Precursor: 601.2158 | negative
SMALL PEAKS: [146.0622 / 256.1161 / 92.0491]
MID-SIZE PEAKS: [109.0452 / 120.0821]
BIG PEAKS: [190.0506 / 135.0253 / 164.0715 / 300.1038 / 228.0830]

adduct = [2M-H]-
neutral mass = 301.1114
formula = C17H16FNO3
groups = carboxylic acid, amide, benzene ring, aryl fluoride
name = 3-{4-[2-(4-fluorophenyl)acetamido]phenyl}propanoic acid
smiles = O=C(O)CCc1ccc(NC(=O)Cc2ccc(F)cc2)cc1
instrument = Bruker timsTOF Pro 2
collision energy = 60 eV
ccs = 230.8
